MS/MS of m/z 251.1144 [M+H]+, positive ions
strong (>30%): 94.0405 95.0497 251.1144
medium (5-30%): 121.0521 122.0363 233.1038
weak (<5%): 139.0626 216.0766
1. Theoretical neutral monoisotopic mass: 250.1066
2. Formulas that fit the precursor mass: C11H14N4O3 (+2.1 ppm), C9H16F2N4S (+3.0 ppm), C9H19N2O4P (-4.5 ppm), C6H15ClN8O (+5.6 ppm), C11H17ClF2N2 (+9.2 ppm); 12 CHNOPSFCl formulas within 10 ppm
3. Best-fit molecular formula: C11H14N4O3
4. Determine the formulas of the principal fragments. 121.0521 C5H5N4+; 95.0497 C6H7O+; 94.0405 C4H4N3+
5. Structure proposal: Nc1nccnc1C(=O)NC1CCCC1C(=O)O
6. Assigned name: rac-(1R,2S)-2-(3-aminopyrazine-2-amido)cyclopentane-1-carboxylic acid
7. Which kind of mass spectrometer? Bruker timsTOF Pro 2
8. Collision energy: stepped 20/40/60 eV
9. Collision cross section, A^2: 161.1
